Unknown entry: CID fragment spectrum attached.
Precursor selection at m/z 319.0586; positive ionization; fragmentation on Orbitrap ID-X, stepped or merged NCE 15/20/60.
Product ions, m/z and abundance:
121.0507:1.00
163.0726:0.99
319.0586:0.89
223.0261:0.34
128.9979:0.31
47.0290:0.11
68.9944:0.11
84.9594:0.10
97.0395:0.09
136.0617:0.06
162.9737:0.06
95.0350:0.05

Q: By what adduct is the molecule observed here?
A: [M+H]+
Q: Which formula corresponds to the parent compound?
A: C10H9F3N6OS
Q: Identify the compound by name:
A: N-[1-(pyrimidin-2-yl)-1H-1,2,4-triazol-5-yl]-2-[(trifluoromethyl)sulfanyl]propanamide
Q: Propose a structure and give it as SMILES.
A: CC(SC(F)(F)F)C(=O)Nc1ncnn1-c1ncccn1
